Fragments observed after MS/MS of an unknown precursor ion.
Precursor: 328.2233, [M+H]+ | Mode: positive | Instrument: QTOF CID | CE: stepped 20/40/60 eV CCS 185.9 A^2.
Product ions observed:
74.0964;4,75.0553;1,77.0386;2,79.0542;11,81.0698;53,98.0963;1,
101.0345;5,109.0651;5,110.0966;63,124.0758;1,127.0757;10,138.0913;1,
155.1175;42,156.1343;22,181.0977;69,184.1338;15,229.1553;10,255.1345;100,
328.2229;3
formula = C16H29N3O4
smiles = CCOC(=O)C1(NCC(=O)NC(=O)NC(C)(C)C)CCCCC1
